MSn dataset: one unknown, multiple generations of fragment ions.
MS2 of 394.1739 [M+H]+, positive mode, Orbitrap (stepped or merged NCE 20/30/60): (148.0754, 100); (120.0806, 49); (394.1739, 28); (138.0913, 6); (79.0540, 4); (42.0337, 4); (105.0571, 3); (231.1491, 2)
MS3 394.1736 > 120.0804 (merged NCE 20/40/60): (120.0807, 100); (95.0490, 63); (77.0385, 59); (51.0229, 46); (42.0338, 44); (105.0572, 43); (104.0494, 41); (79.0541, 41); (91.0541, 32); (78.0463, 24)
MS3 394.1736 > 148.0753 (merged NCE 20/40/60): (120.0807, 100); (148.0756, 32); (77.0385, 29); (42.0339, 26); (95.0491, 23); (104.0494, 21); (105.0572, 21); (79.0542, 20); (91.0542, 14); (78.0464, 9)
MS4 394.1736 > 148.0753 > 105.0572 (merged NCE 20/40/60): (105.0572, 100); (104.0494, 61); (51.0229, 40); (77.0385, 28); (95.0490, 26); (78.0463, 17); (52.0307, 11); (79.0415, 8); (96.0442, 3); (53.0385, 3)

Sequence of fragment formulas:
C20H23F3N3O2+ -(C12H13F3N2O2)-> C8H10N+
C20H23F3N3O2+ -(C11H13F3N2O)-> C9H10NO+ -(C2H3O)-> C7H7N+
Question: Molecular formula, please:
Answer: C20H22F3N3O2
Question: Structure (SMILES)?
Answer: CN(C)c1cccc(C(=O)N2CCC(COc3cccc(C(F)(F)F)n3)C2)c1
